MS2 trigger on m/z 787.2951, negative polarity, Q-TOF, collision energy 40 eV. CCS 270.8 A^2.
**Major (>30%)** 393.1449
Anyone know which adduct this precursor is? [2M-H]-
Composition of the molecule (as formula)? C22H22N2O5
Proposed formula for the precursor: C44H43N4O10-
Which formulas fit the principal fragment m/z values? 393.1449 C22H21N2O5-
